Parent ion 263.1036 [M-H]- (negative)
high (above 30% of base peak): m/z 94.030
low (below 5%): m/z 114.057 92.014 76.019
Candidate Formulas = C11H18F2N2OS (+0.3 ppm), C13H16N2O4 (-0.5 ppm), C16H15F3 (-6.5 ppm), C9H12N8O2 (+9.7 ppm); 18 CHNOPSFCl formulas within 10 ppm
Formula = C13H16N2O4
Fragments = 94.030 C5H4NO-
Groups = carboxylic acid, amide, pyridine, pyrrolidine
Smiles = c1cccc(=O)n1CCC(=O)N1CCC(C(=O)O)C1
Instrument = Bruker timsTOF Pro 2
Collision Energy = 60 eV
Ccs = 170.6
